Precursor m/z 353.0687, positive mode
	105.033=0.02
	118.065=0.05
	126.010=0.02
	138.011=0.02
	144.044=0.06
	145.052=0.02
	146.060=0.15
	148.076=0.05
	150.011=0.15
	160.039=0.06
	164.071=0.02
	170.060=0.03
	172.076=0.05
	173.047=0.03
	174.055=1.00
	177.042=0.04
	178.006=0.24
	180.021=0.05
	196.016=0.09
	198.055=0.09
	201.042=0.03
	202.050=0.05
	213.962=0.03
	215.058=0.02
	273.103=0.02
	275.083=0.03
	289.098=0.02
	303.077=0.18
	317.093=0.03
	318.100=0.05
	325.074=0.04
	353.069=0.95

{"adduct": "[M+H]+", "formula": "C19H13ClN2O3", "precursor_ion": "C19H14ClN2O3+", "fragments": "303.077 C18H11N2O3+, 178.006 C9H5ClNO+, 174.055 C10H8NO2+", "name": "Antifungal agent 1", "smiles": "Cn1c2c(c3cc(O)ccc31)C(=O)C(Nc1ccc(Cl)cc1)=CC2=O", "instrument": "Orbitrap ID-X", "collision_energy": "merged NCE 20/45/60"}
